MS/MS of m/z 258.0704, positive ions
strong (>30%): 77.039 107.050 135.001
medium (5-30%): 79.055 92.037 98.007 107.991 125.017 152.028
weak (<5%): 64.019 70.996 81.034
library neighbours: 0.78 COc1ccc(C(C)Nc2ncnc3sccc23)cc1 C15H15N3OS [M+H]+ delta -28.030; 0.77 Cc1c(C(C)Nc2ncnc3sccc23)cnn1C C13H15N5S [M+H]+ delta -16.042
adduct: [M+H]+
candidate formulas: C13H11N3OS (+3.3 ppm), C5H7F4N7O (-6.6 ppm), C8H17FNO3PS (-7.6 ppm); 26 CHNOPSFCl formulas within 10 ppm
formula: C13H11N3OS
smiles: NCc1ccc(Oc2ncnc3ccsc23)cc1
instrument: Bruker timsTOF Pro 2
collision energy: 60 eV
ccs: 160.6
